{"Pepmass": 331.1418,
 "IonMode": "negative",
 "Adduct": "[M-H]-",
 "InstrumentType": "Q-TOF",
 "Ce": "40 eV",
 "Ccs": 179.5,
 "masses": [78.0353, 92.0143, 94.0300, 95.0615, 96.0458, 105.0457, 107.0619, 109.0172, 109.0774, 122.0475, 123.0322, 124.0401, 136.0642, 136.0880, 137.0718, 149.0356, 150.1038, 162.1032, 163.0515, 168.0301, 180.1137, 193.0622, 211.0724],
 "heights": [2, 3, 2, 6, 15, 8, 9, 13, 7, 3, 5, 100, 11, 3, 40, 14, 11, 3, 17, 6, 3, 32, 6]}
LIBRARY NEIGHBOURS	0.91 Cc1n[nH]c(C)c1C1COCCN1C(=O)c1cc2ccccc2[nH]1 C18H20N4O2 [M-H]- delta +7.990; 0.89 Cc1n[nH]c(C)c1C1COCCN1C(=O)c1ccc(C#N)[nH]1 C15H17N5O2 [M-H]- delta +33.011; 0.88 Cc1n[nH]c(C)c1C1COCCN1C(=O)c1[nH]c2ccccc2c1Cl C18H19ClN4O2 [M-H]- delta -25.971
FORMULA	C16H20N4O4
FRAGMENTS	193.0622 C9H9N2O3-, 163.0515 C8H7N2O2-, 137.0718 C7H9N2O-, 124.0401 C6H6NO2-, 96.0458 C5H6NO-
GROUPS	ester, amide, methoxy, morpholine, pyrazole
SMILES	COC(=O)c1ccc(C(=O)N2CCOCC2c2c(C)n[nH]c2C)[nH]1
